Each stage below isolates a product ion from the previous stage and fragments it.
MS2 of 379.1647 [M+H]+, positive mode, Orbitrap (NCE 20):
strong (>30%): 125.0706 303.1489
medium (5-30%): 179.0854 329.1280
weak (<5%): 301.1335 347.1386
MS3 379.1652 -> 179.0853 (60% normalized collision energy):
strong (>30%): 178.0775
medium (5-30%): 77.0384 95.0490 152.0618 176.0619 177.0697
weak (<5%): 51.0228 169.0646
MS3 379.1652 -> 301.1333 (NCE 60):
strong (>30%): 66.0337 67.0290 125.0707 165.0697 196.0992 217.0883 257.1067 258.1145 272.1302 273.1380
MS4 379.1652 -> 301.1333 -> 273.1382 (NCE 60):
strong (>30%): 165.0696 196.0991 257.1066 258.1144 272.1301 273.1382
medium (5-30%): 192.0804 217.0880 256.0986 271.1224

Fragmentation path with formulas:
C22H23N2O4+ -(C8H12N2O4)-> C14H11+
C22H23N2O4+ -(C2H6O3)-> C20H17N2O+ -(CO)-> C19H17N2+
Suggest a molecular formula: C22H22N2O4. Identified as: Ambrisentan. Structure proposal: COC(c1ccccc1)(c1ccccc1)C(Oc1nc(C)cc(C)n1)C(=O)O.
